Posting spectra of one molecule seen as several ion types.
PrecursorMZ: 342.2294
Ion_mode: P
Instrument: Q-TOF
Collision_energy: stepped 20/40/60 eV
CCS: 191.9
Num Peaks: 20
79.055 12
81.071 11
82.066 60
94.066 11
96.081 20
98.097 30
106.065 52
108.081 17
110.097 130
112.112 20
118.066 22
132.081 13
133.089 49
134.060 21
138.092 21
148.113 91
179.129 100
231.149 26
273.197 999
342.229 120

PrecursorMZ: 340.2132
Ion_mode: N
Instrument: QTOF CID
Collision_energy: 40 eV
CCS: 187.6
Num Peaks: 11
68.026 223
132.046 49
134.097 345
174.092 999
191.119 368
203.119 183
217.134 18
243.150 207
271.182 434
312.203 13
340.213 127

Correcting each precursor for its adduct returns 341.2221 from 342.2294 as [M+H]+; 341.2205 from 340.2132 as [M-H]-.
What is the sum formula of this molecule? C19H27N5O. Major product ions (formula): from the [M-H]- precursor, 271.182 C17H23N2O-; 191.119 C11H15N2O-; 174.092 C11H12NO-; 134.097 C9H12N-; 68.026 C2H2N3-. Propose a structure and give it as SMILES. CC(C)c1ccccc1NC(=O)CN1CCC(Cn2ccnn2)CC1.
